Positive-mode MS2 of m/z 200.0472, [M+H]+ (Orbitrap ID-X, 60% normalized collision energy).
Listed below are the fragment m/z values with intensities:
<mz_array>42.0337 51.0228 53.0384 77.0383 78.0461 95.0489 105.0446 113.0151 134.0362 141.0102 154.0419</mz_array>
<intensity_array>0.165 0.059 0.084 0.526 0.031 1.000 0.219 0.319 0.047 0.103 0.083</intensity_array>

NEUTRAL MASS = 199.0400
FORMULA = C9H10ClNO2
FRAGMENTS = 154.0419 C8H9ClN+; 141.0102 C7H6ClO+; 113.0151 C6H6Cl+; 77.0383 C6H5+; 42.0337 C2H4N+
RDBE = 5
SMILES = CNC(C(=O)O)c1ccccc1Cl
